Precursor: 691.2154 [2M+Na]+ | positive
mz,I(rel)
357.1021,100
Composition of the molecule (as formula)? C17H16F2N2O3. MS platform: Bruker timsTOF Pro 2. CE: 20 eV. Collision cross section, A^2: 253.7.
